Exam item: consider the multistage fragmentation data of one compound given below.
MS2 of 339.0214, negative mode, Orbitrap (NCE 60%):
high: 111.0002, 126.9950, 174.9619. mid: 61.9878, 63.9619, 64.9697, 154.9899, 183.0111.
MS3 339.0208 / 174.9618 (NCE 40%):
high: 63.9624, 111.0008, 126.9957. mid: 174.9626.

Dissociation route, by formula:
C14H12ClN2O4S-, minus C8H8N2O2 gives C6H4ClO2S-
Adduct	[M-H]-
Formula	C14H13ClN2O4S
Smiles	O=C(O)CN(Cc1ccccn1)S(=O)(=O)c1cccc(Cl)c1
